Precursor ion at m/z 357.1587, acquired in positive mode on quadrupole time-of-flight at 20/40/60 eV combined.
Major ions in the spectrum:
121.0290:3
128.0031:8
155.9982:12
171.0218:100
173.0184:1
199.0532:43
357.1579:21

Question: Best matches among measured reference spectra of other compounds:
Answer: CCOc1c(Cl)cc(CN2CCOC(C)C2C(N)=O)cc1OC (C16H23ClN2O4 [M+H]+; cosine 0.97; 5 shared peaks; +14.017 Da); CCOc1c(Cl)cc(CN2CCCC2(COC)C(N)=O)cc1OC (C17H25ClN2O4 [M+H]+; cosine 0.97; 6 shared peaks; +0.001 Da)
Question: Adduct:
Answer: [M+H]+
Question: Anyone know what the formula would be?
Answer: C17H25ClN2O4
Question: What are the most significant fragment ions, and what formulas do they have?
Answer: 155.9982 C7H5ClO2+; 128.0031 C6H5ClO+; 121.0290 C7H5O2+
Question: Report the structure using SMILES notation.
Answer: CCOc1c(Cl)cc(CN2CCCC(O)(CC(N)=O)C2)cc1OC
